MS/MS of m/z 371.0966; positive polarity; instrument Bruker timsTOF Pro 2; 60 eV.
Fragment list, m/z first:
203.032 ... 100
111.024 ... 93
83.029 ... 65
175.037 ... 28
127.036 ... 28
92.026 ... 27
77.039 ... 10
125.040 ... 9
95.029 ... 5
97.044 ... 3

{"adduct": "[M+H]+", "formula": "C15H13F3N4O4", "smiles": "O=C(O)C1Cn2cnnc2CN1C(=O)c1ccc(OCC(F)(F)F)cc1"}
